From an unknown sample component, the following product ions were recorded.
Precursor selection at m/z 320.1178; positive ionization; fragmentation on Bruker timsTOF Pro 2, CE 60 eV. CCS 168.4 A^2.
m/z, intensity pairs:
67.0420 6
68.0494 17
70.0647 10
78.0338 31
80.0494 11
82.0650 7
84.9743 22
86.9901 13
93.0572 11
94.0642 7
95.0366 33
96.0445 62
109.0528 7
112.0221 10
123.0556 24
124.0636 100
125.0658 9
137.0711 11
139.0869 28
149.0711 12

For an [M+H]+ ion, the uncharged species has mass 320.1178 - 1.0073 = 319.1105 Da.
Formula: C14H17N5O2S, +0.7 ppm, RDBE 9 (one of 52 candidates at 10 ppm).
With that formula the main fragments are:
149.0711 C8H9N2O+, loss of C6H9N3OS
139.0869 C7H11N2O+, loss of C7H7N3OS
137.0711 C7H9N2O+, loss of C7H9N3OS
123.0556 C6H7N2O+, loss of C8H11N3OS
96.0445 C5H6NO+, loss of C9H12N4OS
78.0338 C5H4N+, loss of C9H14N4O2S
68.0494 C4H6N+, loss of C10H12N4O2S
Spectrum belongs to N,N-dimethyl-3-{[1-(1,2,3-thiadiazole-5-carbonyl)pyrrolidin-3-yl]oxy}pyridin-2-amine (C14H17N5O2S); structure given as CN(C)c1ncccc1OC1CCN(C(=O)c2cnns2)C1.
